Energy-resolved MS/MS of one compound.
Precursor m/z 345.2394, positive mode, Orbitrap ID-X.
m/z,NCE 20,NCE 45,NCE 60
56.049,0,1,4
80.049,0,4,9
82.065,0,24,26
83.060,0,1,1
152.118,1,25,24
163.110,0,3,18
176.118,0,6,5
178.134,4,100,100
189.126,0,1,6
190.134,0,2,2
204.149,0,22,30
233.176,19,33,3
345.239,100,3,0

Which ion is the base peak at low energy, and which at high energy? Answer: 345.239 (C18H29N6O+) and 178.134 (C10H16N3+), respectively.
{"adduct": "[M+H]+", "fragments": "233.176 C13H21N4+, 204.149 C12H18N3+, 178.134 C10H16N3+, 163.110 C9H13N3+, 152.118 C8H14N3+, 82.065 C5H8N+", "formula": "C18H28N6O", "smiles": "CC(C)c1noc(CN2CCN(c3ccc(C(C)(C)C)nn3)CC2)n1"}
